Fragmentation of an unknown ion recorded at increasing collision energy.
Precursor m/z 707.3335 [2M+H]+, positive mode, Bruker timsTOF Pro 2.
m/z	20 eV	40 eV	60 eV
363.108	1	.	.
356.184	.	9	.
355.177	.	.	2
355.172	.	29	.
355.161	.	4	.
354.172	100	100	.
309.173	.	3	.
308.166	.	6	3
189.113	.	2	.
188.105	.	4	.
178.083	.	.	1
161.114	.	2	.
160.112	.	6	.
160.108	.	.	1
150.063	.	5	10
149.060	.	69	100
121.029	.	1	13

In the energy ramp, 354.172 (C21H24NO4+) starts as the base peak and 149.060 (C9H9O2+) ends as it.
- Elemental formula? C21H23NO4
- Elucidated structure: O(CC)c1ccc(C(=O)N2CCC(C(=O)O)(c3ccccc3)CC2)cc1
